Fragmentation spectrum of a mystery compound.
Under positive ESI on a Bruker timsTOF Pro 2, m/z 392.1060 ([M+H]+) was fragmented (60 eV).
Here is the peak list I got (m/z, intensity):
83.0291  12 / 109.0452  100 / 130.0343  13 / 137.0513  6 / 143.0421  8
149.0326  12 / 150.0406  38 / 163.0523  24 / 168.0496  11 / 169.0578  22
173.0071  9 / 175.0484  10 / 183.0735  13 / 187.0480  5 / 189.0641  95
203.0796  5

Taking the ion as [M+H]+, the neutral mass is 392.1060 - 1.0073 = 391.0987 Da.
Searched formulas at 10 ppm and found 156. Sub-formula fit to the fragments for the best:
C19H19F2N3S2 -0.3 ppm, 100%
C15H16F3N3O6 -1.0 ppm, 100%
C19H11F2N7O -1.5 ppm, 100%
C14H11F6N7 +1.8 ppm, 100%
C16H17F4N3O2S +2.5 ppm, 100%
Coverage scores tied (C16H17F4N3O2S, C14H11F6N7); formula set to C16H17F4N3O2S (+2.5 ppm, RDBE 8).
Breaking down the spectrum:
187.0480 C8H6F3N2+, loss of C8H12FNO2S
173.0071 C7H6FO2S+, loss of C9H12F3N3
149.0326 C5H4F3N2+, loss of C11H14FNO2S
137.0513 C7H6FN2+, loss of C9H12F3NO2S
109.0452 C7H6F+, loss of C9H12F3N3O2S; fluorobenzyl
Annotated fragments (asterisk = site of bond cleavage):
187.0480 *C1CCc2nc(C(F)(F)F)cn2C1
173.0071 *S(=O)(=O)c1ccc(C)c(F)c1
109.0452 *c1ccc(C)c(F)c1
Answer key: 3-fluoro-4-methyl-N-{[2-(trifluoromethyl)-5H,6H,7H,8H-imidazo[1,2-a]pyridin-6-yl]methyl}benzene-1-sulfonamide (C16H17F4N3O2S); SMILES FC(F)(F)c1cn2c(n1)CCC(CNS(=O)(=O)c1ccc(C)c(F)c1)C2
